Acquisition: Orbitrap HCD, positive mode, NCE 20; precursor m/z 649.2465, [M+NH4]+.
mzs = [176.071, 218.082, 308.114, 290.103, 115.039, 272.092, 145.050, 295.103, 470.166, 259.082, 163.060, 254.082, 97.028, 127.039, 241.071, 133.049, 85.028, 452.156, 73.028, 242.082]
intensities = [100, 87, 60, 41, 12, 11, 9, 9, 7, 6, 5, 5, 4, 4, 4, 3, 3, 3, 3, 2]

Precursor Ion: C27H41N2O16+
Formula: C27H37NO16
Rdbe: 10
Groups: carboxylic acid, alcohol, glycoside, benzene ring, indole
Smiles: O=C(O)Cc1cn(C2OCC(OC3OC(CO)C(O)C(O)C3O)C(O)C2OC2OC(CO)C(O)C(O)C2O)c2ccccc12
